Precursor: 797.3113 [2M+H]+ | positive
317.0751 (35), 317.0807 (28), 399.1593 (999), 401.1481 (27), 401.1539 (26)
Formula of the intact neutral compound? C18H26N2O6S. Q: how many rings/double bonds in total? 7. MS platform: Bruker timsTOF Pro 2. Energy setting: 20 eV. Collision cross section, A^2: 275.7.
